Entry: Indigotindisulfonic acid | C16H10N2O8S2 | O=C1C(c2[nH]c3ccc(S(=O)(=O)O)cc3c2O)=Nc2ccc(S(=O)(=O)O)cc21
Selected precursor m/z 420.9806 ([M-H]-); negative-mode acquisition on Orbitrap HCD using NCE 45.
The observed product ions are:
79.957 2 "O3S-"
217.076 2 "C15H9N2-"
261.066 19 "C16H9N2O2-"
276.053 2
277.061 16
341.022 100 "C16H9N2O5S-"
420.979 8 "C16H9N2O8S2-"
